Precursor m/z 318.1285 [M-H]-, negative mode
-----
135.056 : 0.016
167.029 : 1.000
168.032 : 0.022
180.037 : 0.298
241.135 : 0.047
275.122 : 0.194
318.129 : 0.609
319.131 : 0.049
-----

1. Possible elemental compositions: C11H24F2NO5P (-0.8 ppm), C16H21N3O2S (+1.0 ppm), C11H22ClN7S (+3.7 ppm); 41 CHNOPSFCl formulas within 10 ppm
2. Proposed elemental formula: C16H21N3O2S
3. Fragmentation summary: 275.122 C15H19N2OS-; 180.037 C8H8N2OS-; 167.029 C7H7N2OS-
4. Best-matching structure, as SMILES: n1c(C2CC2)cc(O)nc1SC1CC2CCCCC2NC1=O
5. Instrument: Bruker timsTOF Pro 2
6. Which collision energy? stepped 20/40/60 eV
7. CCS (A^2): 180.1
